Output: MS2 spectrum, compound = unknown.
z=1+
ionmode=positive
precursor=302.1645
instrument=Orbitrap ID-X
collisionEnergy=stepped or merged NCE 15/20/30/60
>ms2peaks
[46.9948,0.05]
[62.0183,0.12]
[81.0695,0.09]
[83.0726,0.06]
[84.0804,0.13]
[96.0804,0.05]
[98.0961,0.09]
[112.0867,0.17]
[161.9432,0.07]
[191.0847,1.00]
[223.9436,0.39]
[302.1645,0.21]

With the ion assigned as [M+H]+, the free molecule has mass 302.1645 - 1.0073 = 301.1572.
My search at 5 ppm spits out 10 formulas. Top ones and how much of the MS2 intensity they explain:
C12H23N5O2S -0.1 ppm, 79%
C10H17F2N9 -0.9 ppm, 72%
C12H20F5N3 -1.7 ppm, 72%
C20H19N3 -2.2 ppm, 72%
Annotation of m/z 62.0183 as C2H6S+ requires C12H23N5O2S; C20H19N3 cannot supply it.
Chosen: C12H23N5O2S. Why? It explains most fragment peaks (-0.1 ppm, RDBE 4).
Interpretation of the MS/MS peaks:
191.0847 C7H15N2O2S+, loss of C5H9N3
112.0867 C5H10N3+, loss of C7H14N2O2S
98.0961 C6H12N+, loss of C6H12N4O2S
96.0804 C6H10N+, loss of C6H14N4O2S
84.0804 C5H10N+, loss of C7H14N4O2S; tetrahydropyridinium (piperidine type)
83.0726 C5H9N+, loss of C7H15N4O2S
81.0695 C6H9+, loss of C6H15N5O2S
62.0183 C2H6S+, loss of C10H18N5O2
46.9948 CH3S+, loss of C11H21N5O2
Fragment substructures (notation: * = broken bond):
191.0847 *CN1CCCCC1CS(N)(=O)=O
112.0867 *c1nnc(C)n1CC
84.0804 *C1CCCCN1*
83.0726 *C1CCCCN1*
Compound: CCn1c(C)nnc1CN1CCCCC1CS(N)(=O)=O; Formula: C12H23N5O2S
